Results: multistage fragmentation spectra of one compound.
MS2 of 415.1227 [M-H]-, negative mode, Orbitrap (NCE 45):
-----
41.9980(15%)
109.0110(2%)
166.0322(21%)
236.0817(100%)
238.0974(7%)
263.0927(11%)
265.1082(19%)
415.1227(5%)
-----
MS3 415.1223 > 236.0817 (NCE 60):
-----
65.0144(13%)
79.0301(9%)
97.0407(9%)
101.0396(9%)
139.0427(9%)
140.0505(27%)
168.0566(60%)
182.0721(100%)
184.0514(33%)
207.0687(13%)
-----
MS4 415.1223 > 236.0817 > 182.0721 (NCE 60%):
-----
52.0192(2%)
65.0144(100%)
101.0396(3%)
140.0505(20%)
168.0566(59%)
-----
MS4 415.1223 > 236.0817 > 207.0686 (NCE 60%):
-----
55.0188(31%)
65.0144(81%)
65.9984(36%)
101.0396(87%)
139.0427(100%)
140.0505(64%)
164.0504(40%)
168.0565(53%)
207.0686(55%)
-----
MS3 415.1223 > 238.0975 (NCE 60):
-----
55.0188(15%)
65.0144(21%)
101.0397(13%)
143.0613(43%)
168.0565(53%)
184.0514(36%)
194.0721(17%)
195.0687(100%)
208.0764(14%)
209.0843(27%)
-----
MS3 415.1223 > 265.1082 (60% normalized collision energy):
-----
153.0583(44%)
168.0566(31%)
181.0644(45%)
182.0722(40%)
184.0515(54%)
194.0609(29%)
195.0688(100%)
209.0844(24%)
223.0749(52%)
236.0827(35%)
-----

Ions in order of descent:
C23H19N4O2S- -(C9H9NOS)-> C14H10N3O- -(C3H2O)-> C11H8N3-
C23H19N4O2S- -(C9H9NOS)-> C14H10N3O- -(HN2)-> C14H9NO-
C23H19N4O2S- -(C9H7NOS)-> C14H12N3O-
C23H19N4O2S- -(C8H6OS)-> C15H13N4O-
Q: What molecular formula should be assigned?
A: C23H20N4O2S
Q: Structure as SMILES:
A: O=C(CSc1ccccc1)N1CCc2nc3cc(-c4ccccc4)[nH]n3c(=O)c2C1
